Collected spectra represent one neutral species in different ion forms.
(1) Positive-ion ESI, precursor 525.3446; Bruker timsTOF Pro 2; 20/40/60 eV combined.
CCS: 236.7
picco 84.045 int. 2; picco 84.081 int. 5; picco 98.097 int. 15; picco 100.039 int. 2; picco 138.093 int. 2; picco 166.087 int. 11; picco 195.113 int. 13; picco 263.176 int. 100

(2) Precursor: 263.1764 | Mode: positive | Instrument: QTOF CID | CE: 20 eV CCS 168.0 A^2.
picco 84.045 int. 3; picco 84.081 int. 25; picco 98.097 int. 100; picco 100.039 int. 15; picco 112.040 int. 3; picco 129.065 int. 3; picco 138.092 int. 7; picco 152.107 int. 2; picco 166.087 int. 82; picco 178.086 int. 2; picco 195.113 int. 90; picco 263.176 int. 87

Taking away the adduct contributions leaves 262.1687 from 525.3446 as [2M+H]+; 262.1691 from 263.1764 as [M+H]+.
formula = C15H22N2O2
fragments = from the [2M+H]+ precursor, 263.176 C15H23N2O2+; 195.113 C10H15N2O2+; 166.087 C9H12NO2+; 98.097 C6H12N+; 84.081 C5H10N+
smiles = O=C(C1CC(=O)N(C2CCCC2)C1)N1CC2(CC2)C1
